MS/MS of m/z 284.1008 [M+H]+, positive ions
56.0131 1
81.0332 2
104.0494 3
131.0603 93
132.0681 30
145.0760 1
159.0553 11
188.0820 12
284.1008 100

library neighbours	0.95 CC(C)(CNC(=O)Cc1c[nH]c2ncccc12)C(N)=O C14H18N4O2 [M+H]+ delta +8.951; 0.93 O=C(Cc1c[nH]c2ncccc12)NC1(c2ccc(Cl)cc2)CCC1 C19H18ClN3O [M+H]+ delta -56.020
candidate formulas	C13H12F3N3O (+1.0 ppm), C15H16ClF2N (-1.4 ppm), C10H13F4N3O2 (-3.1 ppm), C9H14N7O2P (-4.0 ppm); 15 CHNOPSFCl formulas within 5 ppm
formula	C13H12F3N3O
fragments	188.0820 C10H10N3O+; 159.0553 C9H7N2O+; 132.0681 C8H8N2+; 131.0603 C8H7N2+
smiles	O=C(Cc1c[nH]c2ncccc12)N1CC(C(F)(F)F)C1
instrument	Orbitrap ID-X
collision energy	stepped or merged NCE 20/45/60
